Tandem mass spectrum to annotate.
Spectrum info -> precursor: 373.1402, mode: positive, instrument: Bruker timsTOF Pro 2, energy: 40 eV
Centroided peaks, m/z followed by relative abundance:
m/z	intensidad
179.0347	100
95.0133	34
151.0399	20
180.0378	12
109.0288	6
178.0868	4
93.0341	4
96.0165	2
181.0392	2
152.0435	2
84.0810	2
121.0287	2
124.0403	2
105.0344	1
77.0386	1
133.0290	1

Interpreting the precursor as [M+H]+ gives M = 373.1402 - 1.0073, i.e. 372.1329 Da.
Taking C19H20N2O6 from the 108 candidates at 10 ppm (+2.1 ppm error, RDBE 11).
Identify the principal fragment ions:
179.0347 C9H7O4+, loss of C10H14N2O2
178.0868 C10H12NO2+, loss of C9H9NO4
151.0399 C8H7O3+, loss of C11H14N2O3
109.0288 C6H5O2+, loss of C13H16N2O4
95.0133 C5H3O2+, loss of C14H18N2O4
Fragment-to-structure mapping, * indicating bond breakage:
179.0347 *C(=O)c1cccc(OCC(=O)O)c1
178.0868 *C1CCN(C(=O)c2ccoc2)CC1
151.0399 *c1cccc(OCC(=O)O)c1
95.0133 *C(=O)c1ccoc1
Candidate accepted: C1CN(C(=O)c2ccoc2)CCC1NC(=O)c1cccc(OCC(=O)O)c1, C19H20N2O6.
